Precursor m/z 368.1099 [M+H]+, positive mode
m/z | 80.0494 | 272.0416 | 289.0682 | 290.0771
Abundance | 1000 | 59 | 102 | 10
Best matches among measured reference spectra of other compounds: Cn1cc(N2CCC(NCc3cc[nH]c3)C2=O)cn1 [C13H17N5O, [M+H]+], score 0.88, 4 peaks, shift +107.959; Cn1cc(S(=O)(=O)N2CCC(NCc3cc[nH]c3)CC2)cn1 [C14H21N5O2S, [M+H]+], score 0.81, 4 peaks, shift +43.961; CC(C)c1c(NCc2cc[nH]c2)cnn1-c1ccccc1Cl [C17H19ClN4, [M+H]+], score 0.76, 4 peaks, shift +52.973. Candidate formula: C16H21N3O3S2. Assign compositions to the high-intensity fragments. 289.0682 C11H17N2O3S2+, 272.0416 C11H14NO3S2+, 80.0494 C5H6N+. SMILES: N(Cc1ccc[nH]1)C(=O)c1ccc(S(=O)(=O)N2CCC(C)CC2)s1. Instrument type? Bruker timsTOF Pro 2. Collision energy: 20 eV. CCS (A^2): 195.3.
